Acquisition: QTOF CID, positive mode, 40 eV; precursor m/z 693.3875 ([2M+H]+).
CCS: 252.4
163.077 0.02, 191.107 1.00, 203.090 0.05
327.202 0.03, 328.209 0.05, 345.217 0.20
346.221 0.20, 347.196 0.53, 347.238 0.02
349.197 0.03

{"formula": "C19H26N2O4", "groups": "amide; lactam; methoxy; benzene ring", "smiles": "COc1ccc(C2(C(=O)NC3CCC(=O)NC3C)CCC2)cc1OC"}
